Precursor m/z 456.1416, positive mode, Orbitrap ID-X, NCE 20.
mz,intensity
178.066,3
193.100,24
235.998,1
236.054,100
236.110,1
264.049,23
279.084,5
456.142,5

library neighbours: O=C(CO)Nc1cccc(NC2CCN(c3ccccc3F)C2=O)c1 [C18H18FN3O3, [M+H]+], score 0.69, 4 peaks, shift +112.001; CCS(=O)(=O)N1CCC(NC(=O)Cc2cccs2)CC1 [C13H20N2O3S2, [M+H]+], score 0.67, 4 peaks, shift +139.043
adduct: [M+H]+
candidate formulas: C22H25Cl2F2N3O (+0.1 ppm), C15H18F5N7O4 (+0.6 ppm), C20H26FN3O4S2 (-1.2 ppm), C16H19F6N7S (+3.6 ppm), C18H25F3NO7P (+4.9 ppm); 131 CHNOPSFCl formulas within 5 ppm
formula: C20H26FN3O4S2
fragments: 264.049 C13H11FNO2S+; 236.054 C12H11FNOS+; 193.100 C7H17N2O2S+
groups: amide, lactam, sulfonamide, thioether, benzene ring, piperidine, aryl fluoride
smiles: CS(=O)(=O)NCC1CCCCN1C(=O)C1CSC2(c3ccc(F)cc3)CCC(=O)N12
